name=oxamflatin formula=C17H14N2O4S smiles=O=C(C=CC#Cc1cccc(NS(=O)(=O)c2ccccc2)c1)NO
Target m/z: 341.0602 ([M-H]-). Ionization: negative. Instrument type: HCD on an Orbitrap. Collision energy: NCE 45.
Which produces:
high	141.0015,182.0483,183.0562,280.0428
mid	41.9984,63.9623,93.0345,257.0713,259.0868,282.0585,307.0537,323.0483
